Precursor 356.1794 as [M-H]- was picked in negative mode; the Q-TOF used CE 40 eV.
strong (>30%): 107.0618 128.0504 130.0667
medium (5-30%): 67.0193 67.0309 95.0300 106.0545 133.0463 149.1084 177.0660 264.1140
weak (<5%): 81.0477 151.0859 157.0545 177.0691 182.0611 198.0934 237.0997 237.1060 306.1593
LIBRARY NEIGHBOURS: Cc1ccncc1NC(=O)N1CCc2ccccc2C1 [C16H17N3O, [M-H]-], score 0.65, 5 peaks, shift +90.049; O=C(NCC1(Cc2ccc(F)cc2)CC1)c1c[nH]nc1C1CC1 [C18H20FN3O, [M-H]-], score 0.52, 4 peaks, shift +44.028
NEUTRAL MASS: 357.1853
FORMULA: C20H24FN3O2
FRAGMENTS: 177.0660 C9H9N2O2-, 149.1084 C9H13N2-, 133.0463 C9H6F-, 130.0667 C9H8N-, 128.0504 C9H6N-, 107.0618 C6H7N2-, 95.0300 C6H4F-, 67.0193 C4H3O-
RDBE: 10
SMILES: n1(C(C)C)nccc1C1OCCC1C(=O)NC1CC1c1ccccc1F
